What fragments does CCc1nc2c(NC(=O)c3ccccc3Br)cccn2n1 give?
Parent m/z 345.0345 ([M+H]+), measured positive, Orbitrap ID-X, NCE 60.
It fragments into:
pico m/z 82.0283, int. 6.9
pico m/z 94.0409, int. 15.4
pico m/z 118.0396, int. 19.5
pico m/z 172.9595, int. 7.5
pico m/z 173.0819, int. 4.1
pico m/z 182.9438, int. 100.0
pico m/z 194.0711, int. 4.5
pico m/z 220.0742, int. 60.4
pico m/z 247.0977, int. 14.4
pico m/z 271.9819, int. 23.1
pico m/z 298.9929, int. 4.8
pico m/z 327.0241, int. 59.5
